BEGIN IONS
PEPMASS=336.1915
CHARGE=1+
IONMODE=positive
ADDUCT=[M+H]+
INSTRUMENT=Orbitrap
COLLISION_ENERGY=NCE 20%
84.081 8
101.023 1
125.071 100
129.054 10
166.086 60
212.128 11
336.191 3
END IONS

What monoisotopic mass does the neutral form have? 335.1845. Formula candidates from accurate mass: C17H25N3O4 (-0.8 ppm), C11H26N7O3P (+2.2 ppm), C10H22F5N7 (-4.4 ppm); 15 CHNOPSFCl formulas within 5 ppm. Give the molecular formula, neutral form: C17H25N3O4. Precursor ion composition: C17H26N3O4+. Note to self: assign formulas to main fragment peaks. 212.128 C11H18NO3+, 166.086 C9H12NO2+, 129.054 C6H9O3+, 125.071 C6H9N2O+, 84.081 C5H10N+. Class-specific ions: 84.081 = tetrahydropyridinium (piperidine type). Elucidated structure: CCOC(=O)CCC(=O)N1CCC(Oc2cc(C)nc(C)n2)CC1.
